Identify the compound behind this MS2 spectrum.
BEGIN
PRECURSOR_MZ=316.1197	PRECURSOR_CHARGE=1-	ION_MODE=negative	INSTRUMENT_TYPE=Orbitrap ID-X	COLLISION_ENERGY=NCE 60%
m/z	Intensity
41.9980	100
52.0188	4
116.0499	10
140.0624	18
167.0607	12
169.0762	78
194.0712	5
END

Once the [M-H]- adduct is accounted for, M = 316.1197 + 1.0073 = 317.1270 Da.
Candidate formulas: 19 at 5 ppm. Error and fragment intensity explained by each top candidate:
C10H16F5N5O -1.7 ppm, 90%
C8H21FN5O5P +1.7 ppm, 80%
C17H19NO5 +2.1 ppm, 58%
C18H15N5O -2.2 ppm, 100%
C15H21F2NO2S +2.7 ppm, 58%
Top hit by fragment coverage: C18H15N5O [-2.2 ppm, RDBE 14]
MS2 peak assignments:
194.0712 C12H8N3-, loss of C6H6N2O
169.0762 C11H9N2-, loss of C7H5N3O
167.0607 C11H7N2-, loss of C7H7N3O
41.9980 CNO-, loss of C17H14N4; cyanate
Compound: c1(C(=O)NN=Cc2cccnc2)[nH]nc2c1CCc1ccccc1-2; Formula: C18H15N5O
The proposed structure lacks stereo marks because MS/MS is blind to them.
